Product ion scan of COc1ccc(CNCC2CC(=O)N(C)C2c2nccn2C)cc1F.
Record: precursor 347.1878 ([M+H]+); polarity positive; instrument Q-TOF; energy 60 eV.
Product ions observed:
139.0559 [999],
124.0316 [49],
121.0760 [82],
109.0455 [86],
105.0339 [155],
96.0373 [100],
91.0546 [26],
83.0608 [21],
77.0389 [199]
Collision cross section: 179.5
